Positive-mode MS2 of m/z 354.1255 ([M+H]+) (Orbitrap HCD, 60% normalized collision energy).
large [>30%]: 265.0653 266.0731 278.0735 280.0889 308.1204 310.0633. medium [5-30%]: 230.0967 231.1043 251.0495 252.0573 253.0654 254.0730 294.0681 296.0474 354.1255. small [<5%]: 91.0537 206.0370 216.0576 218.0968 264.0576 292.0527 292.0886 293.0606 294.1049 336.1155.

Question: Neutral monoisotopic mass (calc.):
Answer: 353.1183
Question: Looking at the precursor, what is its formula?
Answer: C21H21ClNO2+
Question: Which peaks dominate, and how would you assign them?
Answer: 310.0633 C18H13ClNO2+, 308.1204 C20H19ClN+, 296.0474 C17H11ClNO2+, 294.0681 C18H13ClNO+, 280.0889 C18H15ClN+, 278.0735 C18H13ClN+, 266.0731 C17H13ClN+, 231.1043 C17H13N+
Question: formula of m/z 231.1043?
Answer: C17H13N+
Question: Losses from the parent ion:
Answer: CH2O2 (formic acid (or H2O + CO)) to 308.1204, C3H6O2 (C3H6O2 (methyl acetate or propionic acid)) to 280.0889, C4H8O2 (C4H8O2) to 266.0731
Question: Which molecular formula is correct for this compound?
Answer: C21H20ClNO2
Question: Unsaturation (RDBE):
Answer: 12
Question: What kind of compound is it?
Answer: Quinolines and derivatives / Phenylquinolines
Question: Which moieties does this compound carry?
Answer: carboxylic acid, benzene ring, pyridine, aryl chloride
Question: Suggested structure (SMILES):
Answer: CCCC(C(=O)O)c1c(C)nc2ccc(Cl)cc2c1-c1ccccc1
Question: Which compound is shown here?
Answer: HIV-1 integrase inhibitor 2
